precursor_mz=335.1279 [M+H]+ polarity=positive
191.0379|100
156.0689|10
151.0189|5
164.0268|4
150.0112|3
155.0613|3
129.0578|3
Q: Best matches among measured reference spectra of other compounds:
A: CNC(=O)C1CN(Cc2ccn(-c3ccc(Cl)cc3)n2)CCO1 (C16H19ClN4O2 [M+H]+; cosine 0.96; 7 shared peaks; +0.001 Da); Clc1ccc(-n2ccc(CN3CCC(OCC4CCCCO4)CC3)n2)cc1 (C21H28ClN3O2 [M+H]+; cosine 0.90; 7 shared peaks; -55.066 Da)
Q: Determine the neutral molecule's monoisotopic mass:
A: 334.1197
Q: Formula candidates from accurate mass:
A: C8H21Cl2FN8O (+2.0 ppm), C16H19ClN4O2 (+2.9 ppm), C11H24FO8P (+4.0 ppm), C11H25ClFN2O4P (-5.5 ppm), C14H23O7P (+7.4 ppm); 77 CHNOPSFCl formulas within 10 ppm
Q: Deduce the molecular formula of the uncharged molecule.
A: C16H19ClN4O2
Q: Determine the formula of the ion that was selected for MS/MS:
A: C16H20ClN4O2+
Q: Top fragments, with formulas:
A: 191.0379 C10H8ClN2+; 156.0689 C10H8N2+; 155.0613 C10H7N2+
Q: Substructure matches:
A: amide, tertiary amine, benzene ring, morpholine, pyrazole, aryl chloride
Q: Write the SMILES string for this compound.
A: CC1OCCN(Cc2ccn(-c3ccc(Cl)cc3)n2)C1C(N)=O
Q: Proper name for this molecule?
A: (2R,3S)-4-{[1-(4-chlorophenyl)-1H-pyrazol-3-yl]methyl}-2-methylmorpholine-3-carboxamide
Q: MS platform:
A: Bruker timsTOF Pro 2
Q: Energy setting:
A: 40 eV
Q: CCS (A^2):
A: 180.5
